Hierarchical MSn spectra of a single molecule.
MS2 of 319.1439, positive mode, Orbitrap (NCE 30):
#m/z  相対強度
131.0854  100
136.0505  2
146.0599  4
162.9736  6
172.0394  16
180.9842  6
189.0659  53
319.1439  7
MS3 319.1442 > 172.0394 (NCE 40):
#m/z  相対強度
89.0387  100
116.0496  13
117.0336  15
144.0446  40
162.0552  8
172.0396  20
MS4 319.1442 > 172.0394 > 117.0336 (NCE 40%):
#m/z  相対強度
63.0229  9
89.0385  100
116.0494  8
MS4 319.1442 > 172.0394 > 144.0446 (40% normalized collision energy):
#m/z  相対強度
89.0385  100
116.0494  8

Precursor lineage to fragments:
C20H19N2O2+ -(C10H13N)-> C10H6NO2+ -(C2HNO)-> C8H5O+
C20H19N2O2+ -(C10H13N)-> C10H6NO2+ -(CO)-> C9H6NO+
Q: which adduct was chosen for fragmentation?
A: [M+H]+
Q: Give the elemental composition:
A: C20H18N2O2
Q: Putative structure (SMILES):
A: CC1Cc2ccccc2C1NC(=O)c1c[nH]c(=O)c2ccccc12
